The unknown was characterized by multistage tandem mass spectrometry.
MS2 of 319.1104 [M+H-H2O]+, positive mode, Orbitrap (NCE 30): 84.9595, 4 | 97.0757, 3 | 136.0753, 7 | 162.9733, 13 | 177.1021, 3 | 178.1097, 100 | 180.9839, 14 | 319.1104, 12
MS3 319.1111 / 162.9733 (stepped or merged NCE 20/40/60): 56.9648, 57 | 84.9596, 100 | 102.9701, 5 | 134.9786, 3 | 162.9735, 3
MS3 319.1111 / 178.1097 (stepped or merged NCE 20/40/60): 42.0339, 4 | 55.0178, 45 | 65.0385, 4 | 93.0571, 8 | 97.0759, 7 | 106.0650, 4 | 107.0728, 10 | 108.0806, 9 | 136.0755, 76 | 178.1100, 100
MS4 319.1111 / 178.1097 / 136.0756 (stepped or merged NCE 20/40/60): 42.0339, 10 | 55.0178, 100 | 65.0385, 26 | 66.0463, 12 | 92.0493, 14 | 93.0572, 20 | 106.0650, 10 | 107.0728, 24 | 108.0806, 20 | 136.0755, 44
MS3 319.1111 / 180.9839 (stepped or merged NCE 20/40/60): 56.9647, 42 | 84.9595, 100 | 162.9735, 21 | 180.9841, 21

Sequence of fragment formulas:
C16H19N2O3S+, minus C6H5O2S gives C10H14N2O+, minus C2H4N gives C8H10NO+
FORMULA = C16H20N2O4S
SMILES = O=S(=O)(c1ccccc1)N1CCN(CC(O)c2ccco2)CC1
